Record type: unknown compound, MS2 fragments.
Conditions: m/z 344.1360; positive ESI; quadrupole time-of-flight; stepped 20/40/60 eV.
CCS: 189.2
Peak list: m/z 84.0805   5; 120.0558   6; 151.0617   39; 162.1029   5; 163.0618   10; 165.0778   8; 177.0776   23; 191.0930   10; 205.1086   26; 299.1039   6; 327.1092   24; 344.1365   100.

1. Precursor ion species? [M+H]+
2. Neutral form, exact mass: 343.1281
3. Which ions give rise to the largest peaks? 327.1092 C16H15N4O4+, 205.1086 C10H13N4O+, 191.0930 C9H11N4O+, 177.0776 C8H9N4O+, 151.0617 C6H7N4O+
4. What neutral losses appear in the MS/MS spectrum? H3N (ammonia) to 327.1092
5. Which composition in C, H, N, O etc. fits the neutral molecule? C16H17N5O4
6. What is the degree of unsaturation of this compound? 11
7. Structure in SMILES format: N1(c2ccc(C(N)=O)nn2)CCC(Oc2ccc([N+](=O)[O-])cc2)CC1
